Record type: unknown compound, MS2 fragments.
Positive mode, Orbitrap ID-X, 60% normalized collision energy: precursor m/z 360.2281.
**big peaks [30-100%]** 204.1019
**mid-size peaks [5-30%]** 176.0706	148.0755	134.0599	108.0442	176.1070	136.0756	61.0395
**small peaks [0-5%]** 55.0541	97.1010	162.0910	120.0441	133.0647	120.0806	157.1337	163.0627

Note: [M+H]+ assumed; M = 360.2281 - 1.0073 = 359.2208 Da.
Entry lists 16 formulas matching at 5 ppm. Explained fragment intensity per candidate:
C20H29N3O3 -0.2 ppm, 100%
C13H29N9OS -2.1 ppm, 99%
C15H30ClN7O +2.2 ppm, 77%
Assigned: C20H29N3O3; ppm error -0.2; rings + double bonds 8.
Observed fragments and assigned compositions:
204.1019 C12H14NO2+, loss of C8H16N2O
176.0706 C10H10NO2+, loss of C10H20N2O
148.0755 C9H10NO+, loss of C11H20N2O2
134.0599 C8H8NO+, loss of C12H22N2O2
108.0442 C6H6NO+, loss of C14H24N2O2
Fragmentation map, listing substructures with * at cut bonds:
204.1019 *C1CC(=O)N(c2ccc(OCC)cc2)C1
148.0755 *CN(*)c1ccc(OCC)cc1
134.0599 *N(*)c1ccc(OCC)cc1
The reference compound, CCOc1ccc(N2CC(NC(=O)NC3CCCCC3C)CC2=O)cc1, has the formula C20H29N3O3.
